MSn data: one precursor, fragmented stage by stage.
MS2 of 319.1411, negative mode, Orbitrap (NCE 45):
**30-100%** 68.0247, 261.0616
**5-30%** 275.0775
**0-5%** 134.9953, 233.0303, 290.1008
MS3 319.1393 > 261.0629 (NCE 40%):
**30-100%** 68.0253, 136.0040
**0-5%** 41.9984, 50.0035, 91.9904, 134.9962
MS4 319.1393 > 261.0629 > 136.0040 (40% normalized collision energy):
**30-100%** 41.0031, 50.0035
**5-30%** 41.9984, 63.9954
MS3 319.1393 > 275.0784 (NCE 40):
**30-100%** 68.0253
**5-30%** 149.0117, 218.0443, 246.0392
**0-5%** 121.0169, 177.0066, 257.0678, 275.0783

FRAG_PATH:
C15H19N4O4- -(C4H10)-> C11H9N4O4-
C15H19N4O4- -(C3H8)-> C12H11N4O4-
Adduct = [M-H]-
Formula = C15H20N4O4
Smiles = c1(C(=O)Nn2cnnc2)cc(OCC)c(OCC)c(OCC)c1
